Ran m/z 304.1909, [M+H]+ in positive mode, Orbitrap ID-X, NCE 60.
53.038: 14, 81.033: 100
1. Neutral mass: 303.1834
2. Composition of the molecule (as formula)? C18H25NO3
3. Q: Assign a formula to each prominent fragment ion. 81.033 C5H5O+, 53.038 C4H5+
4. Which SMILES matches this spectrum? Cc1ccc(C(C)C)c(OCC(O)CNCc2ccco2)c1
